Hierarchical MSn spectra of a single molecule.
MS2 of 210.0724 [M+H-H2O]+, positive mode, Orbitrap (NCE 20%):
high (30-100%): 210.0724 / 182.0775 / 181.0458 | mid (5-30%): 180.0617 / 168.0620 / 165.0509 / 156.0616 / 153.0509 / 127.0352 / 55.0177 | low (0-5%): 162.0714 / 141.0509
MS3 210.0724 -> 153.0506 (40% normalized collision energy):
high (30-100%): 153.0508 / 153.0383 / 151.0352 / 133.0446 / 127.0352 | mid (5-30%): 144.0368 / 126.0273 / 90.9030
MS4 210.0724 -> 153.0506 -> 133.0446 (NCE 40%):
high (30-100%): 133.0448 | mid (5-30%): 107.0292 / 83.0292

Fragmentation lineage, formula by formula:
C11H10F2NO+ -(C2H3NO)-> C9H7F2+ -(FH)-> C9H6F+
Question: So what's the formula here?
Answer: C11H11F2NO2
Question: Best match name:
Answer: (3S,4R)-4-(2,4-DIFLUOROPHENYL)PYRROLIDINE-3-CARBOXYLIC ACID
Question: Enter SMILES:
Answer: O=C(O)C1CNCC1c1ccc(F)cc1F
